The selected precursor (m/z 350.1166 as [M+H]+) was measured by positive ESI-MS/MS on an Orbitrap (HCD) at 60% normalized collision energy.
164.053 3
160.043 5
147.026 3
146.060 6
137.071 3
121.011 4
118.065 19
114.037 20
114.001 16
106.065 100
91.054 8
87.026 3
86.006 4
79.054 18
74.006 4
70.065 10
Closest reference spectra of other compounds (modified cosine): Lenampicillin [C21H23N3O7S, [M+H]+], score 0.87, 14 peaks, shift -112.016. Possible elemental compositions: C14H21FNO6P (+0.8 ppm), C16H19N3O4S (-0.9 ppm), C11H20ClN7O2S (+1.6 ppm), C10H25Cl2N5O2S (-3.7 ppm), C20H11N7 (+5.0 ppm); 45 CHNOPSFCl formulas within 5 ppm. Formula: C16H19N3O4S. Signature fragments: 91.054 = benzyl/tropylium. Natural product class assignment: Amino acids and Peptides > β-lactams > Penicillins. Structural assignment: CC1(C)SC2C(NC(=O)C(N)c3ccccc3)C(=O)N2C1C(=O)O. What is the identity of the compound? Ampicillin.
